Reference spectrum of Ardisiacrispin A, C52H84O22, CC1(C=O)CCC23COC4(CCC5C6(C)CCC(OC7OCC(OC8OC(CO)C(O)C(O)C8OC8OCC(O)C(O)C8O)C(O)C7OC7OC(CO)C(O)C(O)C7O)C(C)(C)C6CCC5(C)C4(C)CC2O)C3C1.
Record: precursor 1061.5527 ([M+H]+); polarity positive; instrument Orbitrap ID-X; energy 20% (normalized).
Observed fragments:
above 30% of base peak:
133.0490,259.0808,295.1025,437.3415,455.3518
5-30%:
97.0280,115.0385,145.0488,229.0699,265.0912,419.3302
